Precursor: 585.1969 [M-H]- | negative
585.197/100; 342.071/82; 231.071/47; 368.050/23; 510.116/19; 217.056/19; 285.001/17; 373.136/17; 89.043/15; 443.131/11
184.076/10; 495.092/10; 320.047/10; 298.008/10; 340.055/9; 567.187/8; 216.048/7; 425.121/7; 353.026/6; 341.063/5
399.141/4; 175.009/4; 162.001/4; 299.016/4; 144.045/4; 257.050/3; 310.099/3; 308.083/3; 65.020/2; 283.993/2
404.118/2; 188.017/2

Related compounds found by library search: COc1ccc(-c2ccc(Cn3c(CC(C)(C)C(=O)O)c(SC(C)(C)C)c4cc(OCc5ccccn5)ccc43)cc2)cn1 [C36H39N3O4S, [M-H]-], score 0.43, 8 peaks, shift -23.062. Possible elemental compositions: C16H37ClF2N10O5S2 (-0.8 ppm), C24H39ClO14 (+2.3 ppm), C34H35ClN2O3S (-2.6 ppm), C18H40ClN4O13P (+4.1 ppm), C26H37F2N4O3PS2 (+4.9 ppm); 351 CHNOPSFCl formulas within 5 ppm. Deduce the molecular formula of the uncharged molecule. C34H35ClN2O3S. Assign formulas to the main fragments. 567.187 C34H32ClN2O2S-, 89.043 C4H9S-. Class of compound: Organoheterocyclic compounds > Quinolines and derivatives. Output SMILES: CC(C)(C)Sc1c(CC(C)(C)C(=O)O)n(Cc2ccc(Cl)cc2)c2ccc(OCc3ccc4ccccc4n3)cc12. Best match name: Quiflapon. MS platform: Orbitrap ID-X, MSn scans merged into one pseudo-MS2. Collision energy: merged NCE 20/30/40/60.
